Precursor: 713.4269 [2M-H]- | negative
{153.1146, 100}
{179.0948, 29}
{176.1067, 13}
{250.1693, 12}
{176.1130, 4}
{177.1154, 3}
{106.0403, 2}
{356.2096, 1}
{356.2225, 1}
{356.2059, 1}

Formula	C19H27N5O2
Fragments	250.1693 C12H20N5O-; 179.0948 C8H11N4O-; 176.1067 C11H14NO-; 153.1146 C7H13N4-
Rdbe	9
Smiles	CC1(C)CN(C(=O)NCc2n[nH]c(C(C)(C)C)n2)Cc2ccccc2O1
Instrument	Bruker timsTOF Pro 2
Collision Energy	60 eV
Ccs	269.2
